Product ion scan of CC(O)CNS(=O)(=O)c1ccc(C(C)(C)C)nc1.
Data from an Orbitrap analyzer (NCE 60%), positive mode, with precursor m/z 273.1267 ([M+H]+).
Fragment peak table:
strong, over 30%: 135.1042; 157.0109. medium, 5 to 30%: 78.0339; 97.0076; 120.0807; 121.0886; 166.9953; 167.0940; 185.0378; 200.0611. weak, up to 5%: 106.9919; 125.0025; 199.0533; 215.0847.
